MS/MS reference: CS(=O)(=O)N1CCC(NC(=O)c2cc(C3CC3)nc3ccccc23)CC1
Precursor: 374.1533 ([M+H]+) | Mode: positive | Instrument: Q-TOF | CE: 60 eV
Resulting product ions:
MZ	Abund
128.0499	0.075
154.0656	0.102
167.0735	0.190
168.0812	0.383
169.0896	1.000
182.0968	0.130
183.1051	0.629
185.1096	0.089
195.0950	0.067
196.1118	0.171
210.1283	0.224
211.1248	0.209
213.1030	0.461
224.1441	0.070
237.1030	0.089
251.1180	0.089
CCS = 185.6
